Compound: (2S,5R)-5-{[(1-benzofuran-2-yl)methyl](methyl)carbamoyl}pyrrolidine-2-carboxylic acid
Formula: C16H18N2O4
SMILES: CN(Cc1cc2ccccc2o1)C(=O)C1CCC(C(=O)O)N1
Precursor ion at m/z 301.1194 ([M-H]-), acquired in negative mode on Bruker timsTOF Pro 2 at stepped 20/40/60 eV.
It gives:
{"mz": [117.0352,119.0522,125.0721,131.0507,133.0661,144.0443,160.0772,162.0931,172.0772,229.0996,257.1299,301.1209], "I": [0.35,0.04,0.05,0.04,0.09,0.06,0.59,0.04,0.06,0.41,1.00,0.46], "ann": ["C8H5O-","C8H7O-","C6H9N2O-","C9H7O-","C9H9O-","C9H6NO-","C10H10NO-","C10H12NO-","C11H10NO-","C13H13N2O2-","C15H17N2O2-","C16H17N2O4-"]}
Collision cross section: 176.4
